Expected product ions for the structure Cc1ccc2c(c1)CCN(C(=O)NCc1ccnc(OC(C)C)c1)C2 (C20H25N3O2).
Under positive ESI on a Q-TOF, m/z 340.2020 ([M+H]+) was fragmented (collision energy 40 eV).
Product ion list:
91.055 6 "C7H7+",
119.086 92 "C9H11+",
131.086 29 "C10H11+",
133.040 9 "C7H5N2O+",
148.113 100 "C10H14N+",
151.051 95 "C7H7N2O2+",
156.081 33 "C11H10N+",
174.092 40 "C11H12NO+"
CCS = 186.2
